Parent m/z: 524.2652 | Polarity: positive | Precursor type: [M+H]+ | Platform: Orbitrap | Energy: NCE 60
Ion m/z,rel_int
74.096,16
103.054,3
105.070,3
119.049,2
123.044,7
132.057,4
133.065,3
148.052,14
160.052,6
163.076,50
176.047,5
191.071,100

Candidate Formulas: C26H33F4N5O2 (+1.7 ppm), C30H37NO7 (+1.8 ppm), C25H39Cl2N7O (-2.7 ppm), C20H35F6N5O4 (-2.7 ppm); 114 CHNOPSFCl formulas within 5 ppm
Formula: C30H37NO7
Name: TML-6
Smiles: CCN(CC)C(=O)CC(C)(C(=O)C=Cc1ccc(OC)c(OC)c1)C(=O)C=Cc1ccc(OC)c(OC)c1
